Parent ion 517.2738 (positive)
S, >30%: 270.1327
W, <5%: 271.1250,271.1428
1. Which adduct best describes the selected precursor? [2M+Na]+
2. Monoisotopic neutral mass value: 247.1433
3. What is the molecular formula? C12H17N5O
4. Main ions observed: 270.1327 C12H17N5NaO+
5. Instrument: Bruker timsTOF Pro 2
6. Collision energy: 40 eV
7. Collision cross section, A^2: 232.7
